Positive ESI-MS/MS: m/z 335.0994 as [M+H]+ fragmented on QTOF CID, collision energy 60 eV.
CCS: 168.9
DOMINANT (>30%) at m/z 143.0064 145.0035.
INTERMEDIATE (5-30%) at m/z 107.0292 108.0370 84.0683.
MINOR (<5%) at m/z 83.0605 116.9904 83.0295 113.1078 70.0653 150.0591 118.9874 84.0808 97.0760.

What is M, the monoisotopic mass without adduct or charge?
334.0918
What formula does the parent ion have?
C14H21ClFN2O2S+
Assign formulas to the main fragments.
143.0064 C7H5ClF+; 108.0370 C7H5F+; 107.0292 C7H4F+
What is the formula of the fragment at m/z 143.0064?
C7H5ClF+
What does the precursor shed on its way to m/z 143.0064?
C7H16N2O2S
Elemental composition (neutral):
C14H20ClFN2O2S
What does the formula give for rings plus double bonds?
5
Which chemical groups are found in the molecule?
tertiary amine; benzene ring; piperazine; aryl fluoride; aryl chloride
Structure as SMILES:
C(CS(C)(=O)=O)N1CCN(Cc2ccc(F)cc2Cl)CC1
